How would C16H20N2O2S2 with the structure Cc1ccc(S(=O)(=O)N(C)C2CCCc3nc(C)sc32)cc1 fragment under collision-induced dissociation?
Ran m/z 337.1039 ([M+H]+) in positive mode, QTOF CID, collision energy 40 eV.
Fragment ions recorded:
+++, above 30% of base peak: m/z 167.064 154.057 153.055 152.054
++, 5-30%: m/z 337.105 182.088 181.080 139.034
